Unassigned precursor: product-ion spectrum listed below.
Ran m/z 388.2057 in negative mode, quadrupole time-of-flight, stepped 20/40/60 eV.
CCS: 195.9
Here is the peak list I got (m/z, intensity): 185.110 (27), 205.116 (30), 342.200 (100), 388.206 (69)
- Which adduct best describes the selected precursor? [M+HCOO]-
- Identify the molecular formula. C17H27F2N3O2
- Propose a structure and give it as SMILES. C1CC(F)(F)CCC1C(C)NC(=O)NC1CC(=O)N2CCCCC12
